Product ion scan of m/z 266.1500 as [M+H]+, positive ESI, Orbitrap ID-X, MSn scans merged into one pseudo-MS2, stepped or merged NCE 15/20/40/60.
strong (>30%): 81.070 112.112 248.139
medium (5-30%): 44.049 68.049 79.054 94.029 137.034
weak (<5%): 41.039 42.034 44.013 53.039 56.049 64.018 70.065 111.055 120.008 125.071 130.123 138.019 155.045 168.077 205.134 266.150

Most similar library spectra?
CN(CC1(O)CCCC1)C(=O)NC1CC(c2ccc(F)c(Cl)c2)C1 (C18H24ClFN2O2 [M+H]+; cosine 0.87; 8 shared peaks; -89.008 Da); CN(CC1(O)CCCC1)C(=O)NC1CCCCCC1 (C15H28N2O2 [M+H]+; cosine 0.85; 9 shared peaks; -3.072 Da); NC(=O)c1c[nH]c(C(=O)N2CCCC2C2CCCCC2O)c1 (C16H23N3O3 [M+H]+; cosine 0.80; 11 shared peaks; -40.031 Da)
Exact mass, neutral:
265.1426
Based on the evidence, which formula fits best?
C13H19N3O3
Which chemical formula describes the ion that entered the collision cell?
C13H20N3O3+
Which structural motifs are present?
amide; alcohol
Enter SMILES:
CN(CC1(O)CCCC1)C(=O)c1cc(C(N)=O)c[nH]1
What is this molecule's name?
N2-[(1-hydroxycyclopentyl)methyl]-N2-methyl-1H-pyrrole-2,4-dicarboxamide
